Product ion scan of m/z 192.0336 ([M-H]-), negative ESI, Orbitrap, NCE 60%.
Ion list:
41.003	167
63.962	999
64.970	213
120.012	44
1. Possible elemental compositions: C6H11NO4S (0.0 ppm), C5H9FN3O2P (-4.0 ppm), C7H4FN5O (+4.6 ppm), C6H9ClFN3O (-4.9 ppm); 5 CHNOPSFCl formulas within 5 ppm
2. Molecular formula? C6H11NO4S
3. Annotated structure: CCS(=O)(=O)N1CC(C(=O)O)C1
